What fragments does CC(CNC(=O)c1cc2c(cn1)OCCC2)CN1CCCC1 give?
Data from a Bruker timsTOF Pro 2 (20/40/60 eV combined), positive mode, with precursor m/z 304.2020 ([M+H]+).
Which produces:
79.0545	3
134.0608	60
152.0713	2
161.0718	16
162.0562	47
191.0824	17
233.1294	48
304.2028	100
Ion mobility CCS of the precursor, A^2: 176.3
